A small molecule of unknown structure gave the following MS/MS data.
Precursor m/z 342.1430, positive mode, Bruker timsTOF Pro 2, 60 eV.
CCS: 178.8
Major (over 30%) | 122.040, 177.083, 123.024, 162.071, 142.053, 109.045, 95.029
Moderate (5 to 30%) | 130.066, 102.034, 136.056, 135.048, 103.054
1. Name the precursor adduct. [M+H]+
2. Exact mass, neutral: 341.1351
3. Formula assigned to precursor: C16H19F3N3O2+
4. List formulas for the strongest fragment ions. 177.083 C10H10FN2+, 109.045 C7H6F+, 95.029 C6H4F+
5. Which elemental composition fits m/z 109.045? C7H6F+
6. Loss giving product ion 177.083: C6H9F2NO2
7. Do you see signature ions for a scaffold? 109.045 = fluorobenzyl
8. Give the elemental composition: C16H18F3N3O2
9. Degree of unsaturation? 8
10. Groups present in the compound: tertiary amine; benzene ring; aryl fluoride
11. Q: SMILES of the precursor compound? CC1(c2nnc(-c3ccccc3F)o2)CN(CCOCC(F)F)C1
